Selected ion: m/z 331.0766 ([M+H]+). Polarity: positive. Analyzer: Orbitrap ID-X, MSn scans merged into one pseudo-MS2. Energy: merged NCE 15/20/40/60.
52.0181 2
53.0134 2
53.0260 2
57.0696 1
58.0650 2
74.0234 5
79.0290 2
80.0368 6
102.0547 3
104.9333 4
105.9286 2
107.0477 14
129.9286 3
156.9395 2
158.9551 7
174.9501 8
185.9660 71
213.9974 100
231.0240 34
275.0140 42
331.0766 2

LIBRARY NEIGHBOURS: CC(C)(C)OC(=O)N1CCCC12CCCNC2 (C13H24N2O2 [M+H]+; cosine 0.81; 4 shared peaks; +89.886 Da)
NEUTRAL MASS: 330.0691
FORMULA: C12H19BrN4O2
FRAGMENTS: 275.0140 C8H12BrN4O2+; 231.0240 C7H12BrN4+; 213.9974 C7H9BrN3+; 185.9660 C5H5BrN3+; 158.9551 C4H4BrN2+; 107.0477 C5H5N3+; 80.0368 C4H4N2+; 74.0234 C2H4NO2+
NEUTRAL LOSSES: C4H8 (butene) to 275.0140, C5H8O2 (a Boc group, as isobutene + CO2) to 231.0240
SMILES: CC(C)(C)OC(=O)NCCCNc1ncc(Br)cn1
NAME: tert-Butyl (3-((5-bromopyrimidin-2-yl)amino)propyl)carbamate
